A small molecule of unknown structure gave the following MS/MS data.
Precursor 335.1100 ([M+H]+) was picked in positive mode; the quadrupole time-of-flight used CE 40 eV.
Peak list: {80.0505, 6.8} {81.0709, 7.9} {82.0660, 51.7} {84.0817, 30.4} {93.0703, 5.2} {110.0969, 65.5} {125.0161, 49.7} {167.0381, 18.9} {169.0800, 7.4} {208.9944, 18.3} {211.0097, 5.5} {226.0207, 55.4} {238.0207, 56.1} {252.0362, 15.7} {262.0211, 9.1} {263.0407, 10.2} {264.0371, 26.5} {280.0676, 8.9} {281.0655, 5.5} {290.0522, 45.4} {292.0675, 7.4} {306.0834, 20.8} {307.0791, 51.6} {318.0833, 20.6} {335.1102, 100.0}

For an [M+H]+ ion, the uncharged species has mass 335.1100 - 1.0073 = 334.1027 Da.
Only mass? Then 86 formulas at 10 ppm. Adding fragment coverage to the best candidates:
C16H19ClN4S +2.5 ppm, 83%
C9H18F3N4O4P +2.8 ppm, 84%
C15H21Cl2FN2O +3.7 ppm, 84%
Equal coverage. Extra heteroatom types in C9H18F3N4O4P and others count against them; C16H19ClN4S stands (+2.5 ppm, RDBE 9).
Fragments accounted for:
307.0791 C14H16ClN4S+, loss of ethylene (C2H4)
238.0207 C10H9ClN3S+, loss of C6H11N
226.0207 C9H9ClN3S+, loss of C7H11N
110.0969 C7H12N+, loss of C9H8ClN3S
82.0660 C5H8N+, loss of C11H12ClN3S
Matched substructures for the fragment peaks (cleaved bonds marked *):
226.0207 *N(*)c1nnc(Cc2ccc(Cl)cc2)s1
110.0969 *CCC1CCC(C*)N1
Our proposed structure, Clc1ccc(Cc2nnc(N3CCC4CCC(C3)N4)s2)cc1, matches the formula C16H19ClN4S.
